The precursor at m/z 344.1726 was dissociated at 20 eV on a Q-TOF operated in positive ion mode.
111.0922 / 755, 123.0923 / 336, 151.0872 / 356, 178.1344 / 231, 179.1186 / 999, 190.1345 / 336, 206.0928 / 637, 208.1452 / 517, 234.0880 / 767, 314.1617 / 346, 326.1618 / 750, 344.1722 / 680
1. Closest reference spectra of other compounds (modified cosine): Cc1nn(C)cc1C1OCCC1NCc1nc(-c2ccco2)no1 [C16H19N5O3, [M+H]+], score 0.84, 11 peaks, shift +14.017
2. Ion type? [M+H]+
3. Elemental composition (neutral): C17H21N5O3
4. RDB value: 10
5. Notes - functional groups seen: secondary amine; furan; pyrazole
6. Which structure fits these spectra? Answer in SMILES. Cc1nn(C)c(C)c1C1OCCC1NCc1nc(-c2ccco2)no1
